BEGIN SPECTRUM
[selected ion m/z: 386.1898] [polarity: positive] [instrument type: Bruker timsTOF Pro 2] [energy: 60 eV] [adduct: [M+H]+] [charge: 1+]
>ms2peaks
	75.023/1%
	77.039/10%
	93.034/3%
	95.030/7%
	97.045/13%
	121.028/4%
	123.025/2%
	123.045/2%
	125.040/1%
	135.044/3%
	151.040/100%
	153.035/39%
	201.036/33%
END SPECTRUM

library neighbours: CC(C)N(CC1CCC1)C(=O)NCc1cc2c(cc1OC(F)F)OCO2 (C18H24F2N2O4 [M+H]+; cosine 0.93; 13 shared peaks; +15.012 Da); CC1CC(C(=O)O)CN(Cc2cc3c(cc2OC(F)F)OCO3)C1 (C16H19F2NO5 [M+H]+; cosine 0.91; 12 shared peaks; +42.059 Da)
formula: C18H25F2N3O4
groups: amide, tertiary amine, benzene ring, piperazine
smiles: CN1CCN(C(=O)CCN(C)Cc2cc3c(cc2OC(F)F)OCO3)CC1
name: 3-({[6-(difluoromethoxy)-1,3-dioxaindan-5-yl]methyl}(methyl)amino)-1-(4-methylpiperazin-1-yl)propan-1-one
